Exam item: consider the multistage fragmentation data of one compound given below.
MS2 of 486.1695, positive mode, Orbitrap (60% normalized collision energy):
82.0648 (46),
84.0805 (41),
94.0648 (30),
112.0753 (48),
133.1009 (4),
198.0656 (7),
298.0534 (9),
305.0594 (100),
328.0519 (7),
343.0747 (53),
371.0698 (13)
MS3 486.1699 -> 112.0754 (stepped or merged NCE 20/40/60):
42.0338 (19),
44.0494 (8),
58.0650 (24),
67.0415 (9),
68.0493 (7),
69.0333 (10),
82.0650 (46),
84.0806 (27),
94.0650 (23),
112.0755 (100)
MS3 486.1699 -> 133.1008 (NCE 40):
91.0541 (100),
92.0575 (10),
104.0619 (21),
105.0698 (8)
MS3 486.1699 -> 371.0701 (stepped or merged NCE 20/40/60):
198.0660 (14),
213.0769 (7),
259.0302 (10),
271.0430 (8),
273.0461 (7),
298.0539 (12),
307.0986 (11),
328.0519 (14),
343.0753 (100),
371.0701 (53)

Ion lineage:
C24H26ClFN5O3+ -(C18H16ClFN4O2)-> C6H10NO+
C24H26ClFN5O3+ -(C6H13NO)-> C18H13ClFN4O2+
Adduct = [M+H]+
Formula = C24H25ClFN5O3
Smiles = CN(C)CC=CC(=O)Nc1cc2c(Nc3ccc(F)c(Cl)c3)ncnc2cc1OC1CCOC1
Name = Afatinib
